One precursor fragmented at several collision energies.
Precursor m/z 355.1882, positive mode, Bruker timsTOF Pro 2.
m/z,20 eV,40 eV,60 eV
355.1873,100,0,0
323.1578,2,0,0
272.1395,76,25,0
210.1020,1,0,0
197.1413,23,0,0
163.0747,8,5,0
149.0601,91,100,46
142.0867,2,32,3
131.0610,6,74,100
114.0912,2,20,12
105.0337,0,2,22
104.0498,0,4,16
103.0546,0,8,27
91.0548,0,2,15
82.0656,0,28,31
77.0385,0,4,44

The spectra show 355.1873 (C18H23N6O2+) as the strongest signal at low energy, with 131.0610 (C8H7N2+) taking its place at high energy.
{"adduct": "[M+H]+", "fragments": "272.1395 C15H18N3O2+; 197.1413 C9H17N4O+; 142.0867 C7H12NO2+; 131.0610 C8H7N2+; 114.0912 C6H12NO+; 104.0498 C7H6N+; 82.0656 C5H8N+; 77.0385 C6H5+", "formula": "C18H22N6O2", "smiles": "COC1CC(Cn2ccc(N)n2)N(C(=O)Cn2ncc3ccccc32)C1", "name": "1-[(2S,4R)-2-[(3-amino-1H-pyrazol-1-yl)methyl]-4-methoxypyrrolidin-1-yl]-2-(1H-indazol-1-yl)ethan-1-one"}
